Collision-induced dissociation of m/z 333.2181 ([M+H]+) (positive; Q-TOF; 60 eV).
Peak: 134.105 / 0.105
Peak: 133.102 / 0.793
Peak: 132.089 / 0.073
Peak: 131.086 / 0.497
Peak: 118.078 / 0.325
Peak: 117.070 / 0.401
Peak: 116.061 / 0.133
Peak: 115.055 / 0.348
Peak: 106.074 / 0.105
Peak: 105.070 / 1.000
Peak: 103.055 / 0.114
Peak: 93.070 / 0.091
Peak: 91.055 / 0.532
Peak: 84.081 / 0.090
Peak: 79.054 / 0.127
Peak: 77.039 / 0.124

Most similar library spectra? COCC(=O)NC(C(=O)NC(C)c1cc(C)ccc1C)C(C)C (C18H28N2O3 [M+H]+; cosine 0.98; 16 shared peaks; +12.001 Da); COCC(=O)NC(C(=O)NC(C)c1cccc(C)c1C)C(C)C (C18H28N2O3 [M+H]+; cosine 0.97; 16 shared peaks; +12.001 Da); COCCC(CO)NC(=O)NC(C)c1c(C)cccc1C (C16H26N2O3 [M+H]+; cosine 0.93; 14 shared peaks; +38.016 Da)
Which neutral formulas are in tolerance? C19H28N2O3 (+2.5 ppm), C9H26F2N8O3 (+3.7 ppm), C13H29N6O2P (+5.6 ppm), C19H31ClF2 (+7.8 ppm), C17H27F3N2O (+9.9 ppm); 19 CHNOPSFCl formulas within 10 ppm
From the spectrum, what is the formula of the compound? C19H28N2O3
Peak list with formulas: 133.102 C10H13+; 131.086 C10H11+; 118.078 C9H10+; 117.070 C9H9+; 115.055 C9H7+; 105.070 C8H9+; 91.055 C7H7+; 79.054 C6H7+
Hallmark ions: 91.055 = benzyl/tropylium; 84.081 = tetrahydropyridinium (piperidine type); 77.039 = phenyl
SMILES: CCOC(=O)N1CCC(C(=O)NC(C)c2cc(C)ccc2C)CC1
